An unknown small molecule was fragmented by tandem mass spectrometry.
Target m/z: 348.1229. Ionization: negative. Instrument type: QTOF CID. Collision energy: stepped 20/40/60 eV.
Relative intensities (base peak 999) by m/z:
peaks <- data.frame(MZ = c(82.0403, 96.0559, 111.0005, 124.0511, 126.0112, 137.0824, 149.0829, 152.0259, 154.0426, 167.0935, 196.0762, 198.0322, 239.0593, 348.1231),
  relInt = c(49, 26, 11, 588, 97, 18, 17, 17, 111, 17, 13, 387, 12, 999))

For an [M-H]- ion, the uncharged species has mass 348.1229 + 1.0073 = 349.1302 Da.
Accurate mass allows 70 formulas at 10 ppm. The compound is C16H20ClN5O2 (-1.1 ppm, 9 rings plus double bonds).
With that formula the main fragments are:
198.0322 C9H9ClNO2-, loss of C7H10N4
154.0426 C8H9ClN-, loss of C8H10N4O2
126.0112 C6H5ClN-, loss of C10H14N4O2
124.0511 C5H6N3O-, loss of C11H13ClN2O
82.0403 C3H4N3-, loss of C13H15ClN2O2
Rough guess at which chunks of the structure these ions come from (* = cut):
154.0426 *c1cc(Cl)ccc1NCC
126.0112 *Nc1ccc(Cl)cc1*
82.0403 *c1nc(C)n[nH]1
Verdict: CCNc1ccc(Cl)cc1C(=O)N1CCOC(c2nc(C)n[nH]2)C1 (formula C16H20ClN5O2).
